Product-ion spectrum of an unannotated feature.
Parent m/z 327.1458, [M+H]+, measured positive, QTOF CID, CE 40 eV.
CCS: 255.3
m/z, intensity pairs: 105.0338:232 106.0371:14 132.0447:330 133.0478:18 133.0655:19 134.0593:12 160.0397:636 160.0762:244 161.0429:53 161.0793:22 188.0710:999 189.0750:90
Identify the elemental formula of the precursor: C17H19N4O3+. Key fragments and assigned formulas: 188.0710 C11H10NO2+, 160.0762 C10H10NO+, 160.0397 C9H6NO2+, 132.0447 C8H6NO+. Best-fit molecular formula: C17H18N4O3. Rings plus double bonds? 11. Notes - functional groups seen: amide, benzene ring, indole. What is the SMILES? c1c(OCC)ccc2cc(C(=O)NCc3nc(C4CC4)no3)[nH]c12.
